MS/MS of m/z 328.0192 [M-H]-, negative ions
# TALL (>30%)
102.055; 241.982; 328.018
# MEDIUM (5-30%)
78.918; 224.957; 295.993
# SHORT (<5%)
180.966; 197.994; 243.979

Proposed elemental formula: C13H16BrNO4
Give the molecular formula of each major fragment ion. 295.993 C12H11BrNO3-; 241.982 C9H9BrNO2-; 102.055 C4H8NO2-
Compound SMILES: COCCC(=O)NC(CC(=O)O)c1cccc(Br)c1
Which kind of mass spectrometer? Bruker timsTOF Pro 2
Which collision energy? 20/40/60 eV combined
CCS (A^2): 240.3
